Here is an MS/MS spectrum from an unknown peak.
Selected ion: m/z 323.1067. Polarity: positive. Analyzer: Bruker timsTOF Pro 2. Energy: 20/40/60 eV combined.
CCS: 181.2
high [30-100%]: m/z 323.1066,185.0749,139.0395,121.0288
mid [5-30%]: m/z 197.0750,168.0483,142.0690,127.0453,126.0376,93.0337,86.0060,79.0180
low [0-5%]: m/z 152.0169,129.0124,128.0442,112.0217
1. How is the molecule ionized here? [M+H]+
2. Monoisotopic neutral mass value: 322.0987
3. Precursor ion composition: C15H19N2O4S+
4. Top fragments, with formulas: 197.0750 C9H13N2OS+; 185.0749 C8H13N2OS+; 142.0690 C7H12NS+; 139.0395 C7H7O3+; 127.0453 C6H9NS+; 126.0376 C6H8NS+; 121.0288 C7H5O2+; 86.0060 C3H4NS+
5. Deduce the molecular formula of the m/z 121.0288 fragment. C7H5O2+
6. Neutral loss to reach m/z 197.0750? C6H6O3
7. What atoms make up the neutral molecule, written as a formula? C15H18N2O4S
8. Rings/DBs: 8
9. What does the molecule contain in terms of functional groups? carboxylic acid; amide; furan; thiazole
10. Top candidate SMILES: C(=O)(O)c1cc(CNC(=O)c2scnc2C(C)(C)C)oc1C
